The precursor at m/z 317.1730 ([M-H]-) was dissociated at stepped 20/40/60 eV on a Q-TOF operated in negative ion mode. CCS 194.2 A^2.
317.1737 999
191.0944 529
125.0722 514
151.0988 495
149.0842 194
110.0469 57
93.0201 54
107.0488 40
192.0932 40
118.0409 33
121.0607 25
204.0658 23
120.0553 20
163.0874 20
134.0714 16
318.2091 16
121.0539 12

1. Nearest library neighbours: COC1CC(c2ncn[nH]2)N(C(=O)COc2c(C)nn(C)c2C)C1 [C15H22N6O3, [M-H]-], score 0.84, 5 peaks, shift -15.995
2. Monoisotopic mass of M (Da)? 318.1804
3. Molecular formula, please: C15H22N6O2
4. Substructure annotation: amide, piperidine, pyrazole
5. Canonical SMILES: Cc1nn(C)c(C)c1OCC(=O)N1CCCCC1c1nc[nH]n1
